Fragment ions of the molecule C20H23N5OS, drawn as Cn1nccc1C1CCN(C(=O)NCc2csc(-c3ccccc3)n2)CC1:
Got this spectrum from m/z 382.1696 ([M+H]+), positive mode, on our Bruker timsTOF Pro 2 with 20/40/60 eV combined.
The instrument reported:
70.996:8 84.081:4[C5H10N+] 95.061:7[C5H7N2+] 104.050:8[C7H6N+] 121.077:4[C7H9N2+] 149.108:5[C9H13N2+] 164.082:6[C8H10N3O+] 166.135:54[C9H16N3+] 174.038:100[C10H8NS+] 192.114:9[C10H14N3O+] 217.044:77[C11H9N2OS+] 382.170:15[C20H24N5OS+]
